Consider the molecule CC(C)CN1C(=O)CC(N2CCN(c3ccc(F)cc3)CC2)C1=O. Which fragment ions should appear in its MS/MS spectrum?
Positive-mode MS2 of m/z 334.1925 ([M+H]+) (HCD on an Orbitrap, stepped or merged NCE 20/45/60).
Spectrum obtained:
tall (>30%): 334.193 [C18H25FN3O2+] / 138.071 [C8H9FN+]
medium (5-30%): 181.113 [C10H14FN2+] / 178.090 [C10H11FN2+] / 180.106 [C10H13FN2+] / 136.056 [C8H7FN+] / 98.023 [C4H4NO2+] / 197.128 [C10H17N2O2+]
short (<5%): 154.086 [C8H12NO2+] / 98.060 [C5H8NO+] / 70.065 [C4H8N+] / 57.070 [C4H9+] / 141.066 [C6H9N2O2+] / 44.049 [C2H6N+] / 99.055 [C4H7N2O+] / 91.054
